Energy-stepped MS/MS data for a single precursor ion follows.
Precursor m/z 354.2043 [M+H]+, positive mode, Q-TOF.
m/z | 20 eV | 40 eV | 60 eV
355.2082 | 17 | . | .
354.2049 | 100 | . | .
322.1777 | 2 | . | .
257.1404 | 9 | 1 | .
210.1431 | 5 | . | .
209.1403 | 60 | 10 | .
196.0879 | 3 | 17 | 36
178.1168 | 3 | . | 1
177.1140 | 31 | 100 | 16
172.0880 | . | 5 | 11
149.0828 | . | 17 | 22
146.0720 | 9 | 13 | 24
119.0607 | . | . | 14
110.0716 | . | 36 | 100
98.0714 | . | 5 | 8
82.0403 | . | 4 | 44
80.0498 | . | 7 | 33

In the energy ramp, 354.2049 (C18H24N7O+) starts as the base peak and 110.0716 (C5H8N3+) ends as it.
Q: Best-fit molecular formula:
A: C18H23N7O
Q: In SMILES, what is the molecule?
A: n1(CC)ncnc1CN1CC(OC)CC1c1nc(-c2cccnc2)c[nH]1
